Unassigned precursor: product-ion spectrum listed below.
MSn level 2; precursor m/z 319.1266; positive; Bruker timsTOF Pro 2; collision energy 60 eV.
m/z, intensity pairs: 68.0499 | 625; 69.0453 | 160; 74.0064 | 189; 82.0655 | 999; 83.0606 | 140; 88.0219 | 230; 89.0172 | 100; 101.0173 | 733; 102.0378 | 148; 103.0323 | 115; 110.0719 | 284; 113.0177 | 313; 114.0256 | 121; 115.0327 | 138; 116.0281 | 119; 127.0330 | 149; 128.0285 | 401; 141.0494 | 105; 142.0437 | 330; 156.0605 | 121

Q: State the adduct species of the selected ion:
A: [M+H]+
Q: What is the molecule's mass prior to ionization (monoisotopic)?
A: 318.1184
Q: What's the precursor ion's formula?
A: C12H23N4O2S2+
Q: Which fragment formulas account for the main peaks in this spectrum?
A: 142.0437 C5H8N3S+, 128.0285 C4H6N3S+, 113.0177 C4H5N2S+, 101.0173 C3H5N2S+, 88.0219 C3H6NS+, 82.0655 C5H8N+, 74.0064 C2H4NS+, 68.0499 C4H6N+
Q: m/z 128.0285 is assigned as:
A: C4H6N3S+
Q: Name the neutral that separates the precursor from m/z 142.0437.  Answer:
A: C7H15NO2S
Q: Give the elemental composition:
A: C12H22N4O2S2
Q: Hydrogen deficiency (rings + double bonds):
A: 4
Q: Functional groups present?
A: aniline nitrogen, sulfonamide
Q: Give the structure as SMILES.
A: C1CN(c2nc(C)ns2)CCCN1S(=O)(=O)CC(C)C
